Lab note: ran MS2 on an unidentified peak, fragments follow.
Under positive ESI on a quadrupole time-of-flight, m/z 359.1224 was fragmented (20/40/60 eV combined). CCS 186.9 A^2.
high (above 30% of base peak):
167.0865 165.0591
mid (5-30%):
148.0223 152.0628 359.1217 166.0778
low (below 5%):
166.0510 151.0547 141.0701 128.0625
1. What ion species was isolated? [M+H]+
2. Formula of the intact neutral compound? C22H18N2OS
3. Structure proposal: c12ccccc1nc(CNC(=O)C(c1ccccc1)c1ccccc1)s2
4. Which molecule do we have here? N-[(1,3-benzothiazol-2-yl)methyl]-2,2-diphenylacetamide
